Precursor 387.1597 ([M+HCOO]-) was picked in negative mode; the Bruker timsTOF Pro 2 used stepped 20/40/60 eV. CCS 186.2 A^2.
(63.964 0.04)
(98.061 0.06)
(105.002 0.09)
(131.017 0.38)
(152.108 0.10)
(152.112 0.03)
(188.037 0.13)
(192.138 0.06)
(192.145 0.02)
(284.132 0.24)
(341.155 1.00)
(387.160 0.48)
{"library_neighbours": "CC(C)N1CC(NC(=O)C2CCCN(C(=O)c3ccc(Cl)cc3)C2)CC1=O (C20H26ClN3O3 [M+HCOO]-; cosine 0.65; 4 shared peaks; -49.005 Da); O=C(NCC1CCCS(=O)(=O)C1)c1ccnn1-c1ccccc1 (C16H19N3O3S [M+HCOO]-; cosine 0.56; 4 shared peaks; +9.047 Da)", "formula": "C16H26N2O4S", "groups": "amide; sulfone", "smiles": "CNC(=O)CC1CS(=O)(=O)CCN1C(=O)CC1CC2CCC1C2"}
